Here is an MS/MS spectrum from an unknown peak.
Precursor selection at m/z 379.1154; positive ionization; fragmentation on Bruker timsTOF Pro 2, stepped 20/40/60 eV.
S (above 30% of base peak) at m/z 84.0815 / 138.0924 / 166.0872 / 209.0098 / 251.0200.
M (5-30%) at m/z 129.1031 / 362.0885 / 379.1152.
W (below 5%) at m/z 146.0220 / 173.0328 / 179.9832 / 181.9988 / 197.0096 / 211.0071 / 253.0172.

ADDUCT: [M+H]+
NEUTRAL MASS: 378.1070
FRAGMENTS: 362.0885 C15H16ClF3N3O2+; 251.0200 C9H7ClF3N2O+; 166.0872 C9H12NO2+; 129.1031 C6H13N2O+; 84.0815 C5H10N+
DIAGNOSTIC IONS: 84.0815 = tetrahydropyridinium (piperidine type)
FORMULA: C15H18ClF3N4O2
RDBE: 7
SMILES: NC(=O)C1CCCCN1C(=O)CCNc1ncc(C(F)(F)F)cc1Cl
